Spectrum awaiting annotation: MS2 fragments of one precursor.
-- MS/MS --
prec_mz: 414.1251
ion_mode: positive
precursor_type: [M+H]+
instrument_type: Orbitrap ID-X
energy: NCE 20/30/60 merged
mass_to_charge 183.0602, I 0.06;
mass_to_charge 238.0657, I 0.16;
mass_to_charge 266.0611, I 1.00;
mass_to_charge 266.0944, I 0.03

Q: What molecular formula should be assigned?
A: C24H16FN3O3
Q: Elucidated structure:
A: COc1ccccc1-c1noc(-c2cn(-c3cccc(F)c3)c(=O)c3ccccc23)n1
